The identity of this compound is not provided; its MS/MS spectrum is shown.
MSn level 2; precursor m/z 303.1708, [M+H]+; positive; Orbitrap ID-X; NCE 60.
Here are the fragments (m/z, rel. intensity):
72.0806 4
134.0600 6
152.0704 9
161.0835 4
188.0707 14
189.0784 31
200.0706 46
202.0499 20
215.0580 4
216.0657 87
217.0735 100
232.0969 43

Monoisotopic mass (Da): 302.1630
What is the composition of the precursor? C17H23N2O3+
Label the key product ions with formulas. 232.0969 C13H14NO3+; 217.0735 C12H11NO3+; 216.0657 C12H10NO3+; 200.0706 C12H10NO2+; 189.0784 C11H11NO2+
What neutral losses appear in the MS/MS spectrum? C4H9N (pyrrolidine) to 232.0969
Q: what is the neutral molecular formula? C17H22N2O3
In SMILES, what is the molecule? COc1ccc(OC)c2c(=O)c(CN3CCCC3)c(C)[nH]c12
